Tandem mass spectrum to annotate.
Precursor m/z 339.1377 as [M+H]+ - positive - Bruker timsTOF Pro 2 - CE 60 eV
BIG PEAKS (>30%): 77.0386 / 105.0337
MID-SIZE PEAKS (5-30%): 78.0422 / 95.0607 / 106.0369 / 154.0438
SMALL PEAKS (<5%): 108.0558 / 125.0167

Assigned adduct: [M+H]+. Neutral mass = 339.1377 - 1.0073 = 338.1304 Da.
Mass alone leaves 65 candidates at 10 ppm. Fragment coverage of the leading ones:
C14H16F2N6O2 +0.4 ppm, 100%
C16H22N2O4S +1.2 ppm, 100%
C11H17F3N6O3 -3.0 ppm, 100%
C10H23N6O3PS +4.2 ppm, 100%
Both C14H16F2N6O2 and C16H22N2O4S rationalize the MS/MS pattern to the same extent, and the correct formula is C16H22N2O4S (+1.2 ppm, RDBE 7).
Assign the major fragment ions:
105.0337 C7H5O+, loss of C9H18N2O3S; benzoyl
95.0607 C5H7N2+, loss of C11H16O4S
77.0386 C6H5+, loss of C10H18N2O4S; phenyl
Cleaved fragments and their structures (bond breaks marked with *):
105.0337 *C(=O)c1ccccc1
95.0607 *NC1CCN(*)CC1
77.0386 *c1ccccc1
Answer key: N-(1-benzoylpiperidin-4-yl)-2-(ethanesulfonyl)acetamide (C16H22N2O4S); SMILES CCS(=O)(=O)CC(=O)NC1CCN(C(=O)c2ccccc2)CC1
